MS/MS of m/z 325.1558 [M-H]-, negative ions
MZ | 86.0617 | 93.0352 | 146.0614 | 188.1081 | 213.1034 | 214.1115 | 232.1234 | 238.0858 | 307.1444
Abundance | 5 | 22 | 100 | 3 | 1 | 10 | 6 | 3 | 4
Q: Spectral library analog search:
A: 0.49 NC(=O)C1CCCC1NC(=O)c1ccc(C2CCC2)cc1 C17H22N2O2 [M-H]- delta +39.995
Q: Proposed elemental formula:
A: C19H22N2O3
Q: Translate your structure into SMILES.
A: CC(C)(CNC(=O)c1ccc(COc2ccccc2)cc1)C(N)=O
Q: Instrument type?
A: Bruker timsTOF Pro 2
Q: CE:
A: 40 eV
Q: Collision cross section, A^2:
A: 191.2
